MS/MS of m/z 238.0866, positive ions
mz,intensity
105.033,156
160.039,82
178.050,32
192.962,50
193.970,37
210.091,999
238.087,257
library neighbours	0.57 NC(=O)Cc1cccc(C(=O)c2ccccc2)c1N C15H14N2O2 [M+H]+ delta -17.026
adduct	[M+H-H2O]+
formula	C15H13NO3
neutral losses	CO (carbon monoxide) to 210.091, C6H6 (benzene) to 160.039
class	Benzene and substituted derivatives / Benzophenones
smiles	Nc1c(CC(=O)O)cccc1C(=O)c1ccccc1
name	Amfenac
instrument	Orbitrap ID-X
collision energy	NCE 20%
